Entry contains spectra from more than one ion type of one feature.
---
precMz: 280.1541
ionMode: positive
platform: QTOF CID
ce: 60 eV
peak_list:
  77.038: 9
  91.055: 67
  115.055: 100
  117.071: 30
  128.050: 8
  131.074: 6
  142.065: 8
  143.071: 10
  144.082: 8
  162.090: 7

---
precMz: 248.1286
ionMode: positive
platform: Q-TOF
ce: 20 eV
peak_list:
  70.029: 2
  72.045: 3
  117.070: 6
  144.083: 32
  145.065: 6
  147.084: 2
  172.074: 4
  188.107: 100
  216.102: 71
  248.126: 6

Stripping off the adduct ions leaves 279.1468 from 280.1541 as [M+H]+; 279.1475 from 248.1286 as [M+H-CH3OH]+.
{"formula": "C15H21NO4", "fragments": "from the [M+H-CH3OH]+ precursor, 216.102 C13H14NO2+; 188.107 C12H14NO+; 145.065 C10H9O+; 144.083 C10H10N+; 117.070 C9H9+", "smiles": "COC(OC)C(=O)N1CCOC(C)(c2ccccc2)C1"}
